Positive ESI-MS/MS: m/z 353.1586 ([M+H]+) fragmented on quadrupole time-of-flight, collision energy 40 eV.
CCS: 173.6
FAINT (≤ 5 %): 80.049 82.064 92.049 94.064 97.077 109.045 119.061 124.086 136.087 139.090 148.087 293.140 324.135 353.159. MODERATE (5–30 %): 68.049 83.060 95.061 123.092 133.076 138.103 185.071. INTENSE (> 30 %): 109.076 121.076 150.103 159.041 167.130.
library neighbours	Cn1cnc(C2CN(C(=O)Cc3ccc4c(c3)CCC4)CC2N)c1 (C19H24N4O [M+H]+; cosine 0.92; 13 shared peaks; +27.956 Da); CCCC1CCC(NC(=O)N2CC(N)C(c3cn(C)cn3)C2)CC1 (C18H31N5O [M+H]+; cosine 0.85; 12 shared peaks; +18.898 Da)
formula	C17H19F3N4O
fragments	159.041 C8H6F3+, 150.103 C8H12N3+, 121.076 C7H9N2+, 109.076 C6H9N2+, 83.060 C4H7N2+
groups	amide; primary amine; benzene ring; pyrrolidine; imidazole; trifluoromethyl
smiles	Cn1cnc(C2CN(C(=O)Cc3ccccc3C(F)(F)F)CC2N)c1
